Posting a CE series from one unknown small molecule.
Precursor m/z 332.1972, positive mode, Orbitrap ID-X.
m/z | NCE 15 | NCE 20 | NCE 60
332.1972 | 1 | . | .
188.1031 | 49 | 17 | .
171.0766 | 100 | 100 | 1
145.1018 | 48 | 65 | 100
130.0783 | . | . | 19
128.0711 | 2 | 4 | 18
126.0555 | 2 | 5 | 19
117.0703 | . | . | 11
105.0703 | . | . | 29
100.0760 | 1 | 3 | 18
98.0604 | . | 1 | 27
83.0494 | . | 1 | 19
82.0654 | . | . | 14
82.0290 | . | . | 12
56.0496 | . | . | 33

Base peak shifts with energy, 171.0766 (C7H11N2O3+) first, then 145.1018 (C11H13+) at the top of the ramp.
1. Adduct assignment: [M+H]+
2. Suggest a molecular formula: C18H25N3O3
3. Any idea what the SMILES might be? Cc1ccc2c(c1)C(NC(=O)NCC1CCC(C(N)=O)O1)C(C)C2
